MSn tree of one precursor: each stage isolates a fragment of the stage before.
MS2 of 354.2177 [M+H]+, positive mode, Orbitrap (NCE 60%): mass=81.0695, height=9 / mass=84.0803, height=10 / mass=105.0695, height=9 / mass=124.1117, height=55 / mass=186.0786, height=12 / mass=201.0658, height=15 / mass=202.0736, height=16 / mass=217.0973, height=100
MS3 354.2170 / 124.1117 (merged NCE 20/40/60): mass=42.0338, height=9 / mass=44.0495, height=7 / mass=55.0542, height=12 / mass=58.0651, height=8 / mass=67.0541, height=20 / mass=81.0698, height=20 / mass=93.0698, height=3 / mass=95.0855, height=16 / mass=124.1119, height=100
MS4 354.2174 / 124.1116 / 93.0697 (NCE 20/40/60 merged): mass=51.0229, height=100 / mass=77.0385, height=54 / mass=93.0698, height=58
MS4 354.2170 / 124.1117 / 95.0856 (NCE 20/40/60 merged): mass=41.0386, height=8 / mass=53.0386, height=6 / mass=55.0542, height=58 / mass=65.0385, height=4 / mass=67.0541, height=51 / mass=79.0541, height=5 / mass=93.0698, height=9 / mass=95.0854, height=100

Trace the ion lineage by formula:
C21H28N3O2+, minus C13H14N2O2 gives C8H14N+, minus CH5N gives C7H9+
C21H28N3O2+, minus C13H14N2O2 gives C8H14N+, minus CH3N gives C7H11+
Which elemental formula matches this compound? C21H27N3O2. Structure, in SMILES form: COc1cc2nccc(N3CC(N4CC5CCCC5C4)C3)c2cc1OC.
